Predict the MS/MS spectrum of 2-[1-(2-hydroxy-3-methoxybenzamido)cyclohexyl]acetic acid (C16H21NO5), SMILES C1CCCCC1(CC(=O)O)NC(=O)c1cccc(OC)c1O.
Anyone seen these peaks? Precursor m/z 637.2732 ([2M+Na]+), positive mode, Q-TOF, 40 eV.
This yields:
m/z,intensité
173.021,12
180.100,4
190.048,5
330.132,100
